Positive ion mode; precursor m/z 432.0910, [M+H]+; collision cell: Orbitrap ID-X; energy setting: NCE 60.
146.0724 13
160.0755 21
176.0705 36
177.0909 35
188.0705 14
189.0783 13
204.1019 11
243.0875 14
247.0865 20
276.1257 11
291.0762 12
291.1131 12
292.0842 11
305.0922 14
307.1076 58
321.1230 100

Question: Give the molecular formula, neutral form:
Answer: C20H22BrN3O3
Question: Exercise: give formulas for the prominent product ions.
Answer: 321.1230 C19H17N2O3+; 307.1076 C18H15N2O3+; 177.0909 C11H13O2+; 176.0705 C10H10NO2+; 160.0755 C10H10NO+
Question: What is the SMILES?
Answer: CNC(=O)N1N=C(c2ccc(Br)cc2)c2cc(OC)c(OC)cc2CC1C
